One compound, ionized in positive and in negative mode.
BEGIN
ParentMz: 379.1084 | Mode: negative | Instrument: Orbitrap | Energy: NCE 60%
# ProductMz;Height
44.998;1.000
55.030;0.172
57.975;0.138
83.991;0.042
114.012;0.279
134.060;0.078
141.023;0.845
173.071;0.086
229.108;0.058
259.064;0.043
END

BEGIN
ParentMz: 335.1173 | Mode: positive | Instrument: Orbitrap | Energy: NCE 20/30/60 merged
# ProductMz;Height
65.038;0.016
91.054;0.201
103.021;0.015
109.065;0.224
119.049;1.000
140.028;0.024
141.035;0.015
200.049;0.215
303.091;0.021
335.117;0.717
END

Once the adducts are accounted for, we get 334.1102 from 379.1084 as [M+HCOO]-; 334.1100 from 335.1173 as [M+H]+.
Formula	C15H18N4O3S
Fragments	from the [M+H]+ precursor, 200.049 C7H10N3O2S+, 119.049 C8H7O+, 91.054 C7H7+
Smiles	COC(=O)CSc1nnc(CNC(=O)c2cccc(C)c2)n1C
